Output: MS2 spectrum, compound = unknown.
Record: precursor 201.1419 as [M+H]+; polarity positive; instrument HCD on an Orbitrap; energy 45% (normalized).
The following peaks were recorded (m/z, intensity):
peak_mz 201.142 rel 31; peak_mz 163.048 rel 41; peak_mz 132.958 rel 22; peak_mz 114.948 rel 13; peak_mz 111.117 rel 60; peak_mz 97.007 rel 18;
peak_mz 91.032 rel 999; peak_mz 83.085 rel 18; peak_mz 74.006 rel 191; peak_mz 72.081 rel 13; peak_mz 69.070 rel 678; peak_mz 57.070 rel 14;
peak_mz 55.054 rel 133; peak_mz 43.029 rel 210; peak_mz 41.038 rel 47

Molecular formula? C10H20N2S
Top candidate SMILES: CSC1=NC(C)(C)CCC(C)(C)N1
